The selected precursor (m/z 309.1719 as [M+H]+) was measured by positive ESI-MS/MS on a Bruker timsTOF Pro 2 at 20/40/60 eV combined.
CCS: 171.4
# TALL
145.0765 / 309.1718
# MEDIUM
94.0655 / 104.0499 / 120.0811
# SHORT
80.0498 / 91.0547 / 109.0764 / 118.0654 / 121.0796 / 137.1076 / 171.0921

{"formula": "C18H20N4O", "smiles": "CC(C(=O)NCCn1cccc1)n1ccnc1-c1ccccc1", "name": "2-(2-phenyl-1H-imidazol-1-yl)-N-[2-(1H-pyrrol-1-yl)ethyl]propanamide"}
